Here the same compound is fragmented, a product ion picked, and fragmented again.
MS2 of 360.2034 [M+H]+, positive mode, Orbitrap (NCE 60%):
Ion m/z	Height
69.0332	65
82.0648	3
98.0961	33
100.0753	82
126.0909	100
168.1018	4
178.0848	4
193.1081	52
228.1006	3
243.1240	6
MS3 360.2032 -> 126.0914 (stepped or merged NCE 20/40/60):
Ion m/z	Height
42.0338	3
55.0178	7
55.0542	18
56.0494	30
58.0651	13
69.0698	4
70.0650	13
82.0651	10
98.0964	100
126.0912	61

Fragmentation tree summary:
C18H26N5O3+ -(C11H14N4O2)-> C7H12NO+
formula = C18H25N5O3
smiles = Cc1cc2c(c(NC(=O)CC(C)N3CCCCC3=O)nn2C)c(=O)n1C
